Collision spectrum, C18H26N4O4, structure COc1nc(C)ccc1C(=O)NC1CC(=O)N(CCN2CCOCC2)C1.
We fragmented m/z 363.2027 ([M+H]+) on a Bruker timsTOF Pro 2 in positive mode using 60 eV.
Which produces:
strong (>30%): 110.061 82.066
medium (5-30%): 150.056 114.092 92.050
weak (<5%): 120.045
